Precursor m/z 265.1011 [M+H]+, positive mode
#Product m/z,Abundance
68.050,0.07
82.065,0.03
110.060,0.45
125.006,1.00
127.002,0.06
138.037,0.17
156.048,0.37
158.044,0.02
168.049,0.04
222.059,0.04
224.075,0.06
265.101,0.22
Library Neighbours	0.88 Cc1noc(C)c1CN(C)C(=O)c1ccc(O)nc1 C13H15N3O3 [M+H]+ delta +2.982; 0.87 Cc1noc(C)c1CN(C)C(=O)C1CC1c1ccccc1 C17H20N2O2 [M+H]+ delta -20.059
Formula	C13H16N2O2S
Precursor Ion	C13H17N2O2S+
Fragments	156.048 C7H10NOS+, 138.037 C7H8NS+, 125.006 C6H5OS+, 110.060 C6H8NO+, 68.050 C4H6N+
Groups	amide, thiophene
Smiles	Cc1ccc(C(=O)N(C)Cc2c(C)noc2C)s1
Instrument	Bruker timsTOF Pro 2
Collision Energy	20 eV
Ccs	160.0
